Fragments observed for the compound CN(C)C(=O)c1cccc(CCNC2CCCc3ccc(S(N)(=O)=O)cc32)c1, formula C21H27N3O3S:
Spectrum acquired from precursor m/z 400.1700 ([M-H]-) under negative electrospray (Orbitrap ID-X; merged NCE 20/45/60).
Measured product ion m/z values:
strong (>30%): 332.172 400.170 [C21H26N3O3S-] 164.082 225.070 [C10H13N2O2S-] 208.043 [C10H10NO2S-]
medium (5-30%): 162.092 [C10H12NO-] 237.070 [C11H13N2O2S-] 209.051 [C10H11NO2S-] 123.056 161.108 [C10H13N2-] 80.050 41.998 [CNO-]
